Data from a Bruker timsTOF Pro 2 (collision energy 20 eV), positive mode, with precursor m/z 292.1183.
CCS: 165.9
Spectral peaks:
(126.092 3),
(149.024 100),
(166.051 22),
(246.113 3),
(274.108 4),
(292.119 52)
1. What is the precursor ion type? [M+H]+
2. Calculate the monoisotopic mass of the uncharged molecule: 291.1107
3. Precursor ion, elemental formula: C15H18NO5+
4. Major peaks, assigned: 274.108 C15H16NO4+, 166.051 C8H8NO3+, 149.024 C8H5O3+
5. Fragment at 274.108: C15H16NO4+
6. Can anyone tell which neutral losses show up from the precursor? H2O (water) to 274.108
7. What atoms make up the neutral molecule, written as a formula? C15H17NO5
8. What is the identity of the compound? 4-(1,3-dioxaindane-4-amido)cyclohexane-1-carboxylic acid
9. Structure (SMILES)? O=C(NC1CCC(C(=O)O)CC1)c1cccc2c1OCO2
